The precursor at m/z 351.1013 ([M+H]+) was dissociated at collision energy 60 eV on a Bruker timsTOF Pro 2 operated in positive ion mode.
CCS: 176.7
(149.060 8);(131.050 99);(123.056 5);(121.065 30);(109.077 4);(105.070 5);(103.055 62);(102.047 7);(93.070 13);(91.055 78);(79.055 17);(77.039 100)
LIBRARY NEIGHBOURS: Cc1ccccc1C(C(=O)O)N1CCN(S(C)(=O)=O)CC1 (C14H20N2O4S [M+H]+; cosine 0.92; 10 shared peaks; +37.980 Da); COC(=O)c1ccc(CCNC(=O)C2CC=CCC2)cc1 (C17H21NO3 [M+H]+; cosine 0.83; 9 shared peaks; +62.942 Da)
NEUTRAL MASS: 350.0936
FORMULA: C16H18N2O5S
FRAGMENTS: 131.050 C9H7O+, 91.055 C7H7+, 77.039 C6H5+
DIAGNOSTIC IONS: 77.039 = phenyl
SMILES: Cc1cc(C)c(S(=O)(=O)Nc2c(C)noc2C2CC2)cc1C(=O)O
